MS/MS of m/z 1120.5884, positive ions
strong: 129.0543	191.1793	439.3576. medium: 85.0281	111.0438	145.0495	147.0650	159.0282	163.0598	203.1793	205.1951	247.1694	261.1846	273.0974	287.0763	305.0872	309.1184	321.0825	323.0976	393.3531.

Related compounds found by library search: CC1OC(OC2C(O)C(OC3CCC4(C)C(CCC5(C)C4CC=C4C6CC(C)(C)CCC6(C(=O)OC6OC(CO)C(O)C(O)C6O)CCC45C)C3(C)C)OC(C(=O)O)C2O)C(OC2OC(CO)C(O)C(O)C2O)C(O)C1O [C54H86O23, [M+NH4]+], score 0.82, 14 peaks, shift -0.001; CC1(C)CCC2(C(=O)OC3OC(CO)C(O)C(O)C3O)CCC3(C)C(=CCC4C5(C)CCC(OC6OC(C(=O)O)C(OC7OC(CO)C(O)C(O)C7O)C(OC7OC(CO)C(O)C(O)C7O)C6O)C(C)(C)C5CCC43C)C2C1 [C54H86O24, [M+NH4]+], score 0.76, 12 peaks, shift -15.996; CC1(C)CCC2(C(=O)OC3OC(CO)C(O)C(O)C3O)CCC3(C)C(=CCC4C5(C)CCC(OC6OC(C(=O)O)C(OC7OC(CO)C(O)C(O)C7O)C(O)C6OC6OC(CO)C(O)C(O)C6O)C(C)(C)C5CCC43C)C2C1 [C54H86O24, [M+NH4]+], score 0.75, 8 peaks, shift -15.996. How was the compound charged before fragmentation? [M+NH4]+. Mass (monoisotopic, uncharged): 1102.5560. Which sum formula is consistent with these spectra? C54H86O23. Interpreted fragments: 163.0598 C6H11O5+, 159.0282 C6H7O5+, 147.0650 C6H11O4+, 145.0495 C6H9O4+, 129.0543 C6H9O3+, 111.0438 C6H7O2+, 85.0281 C4H5O2+. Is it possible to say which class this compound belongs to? Lipids and lipid-like molecules > Prenol lipids > Terpene glycosides. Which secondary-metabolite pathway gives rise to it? Terpenoids; Triterpenoids. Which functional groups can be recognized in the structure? carboxylic acid, ester, alcohol, glycoside. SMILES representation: CC1OC(OC2C(C(=O)O)OC(OC3CCC4(C)C(CCC5(C)C4CC=C4C6CC(C)(C)CCC6(C(=O)OC6OC(CO)C(O)C(O)C6O)CCC45C)C3(C)C)C(OC3OC(CO)C(O)C(O)C3O)C2O)C(O)C(O)C1O. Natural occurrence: Schefflera arboricola. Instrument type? Orbitrap ID-X. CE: NCE 20.
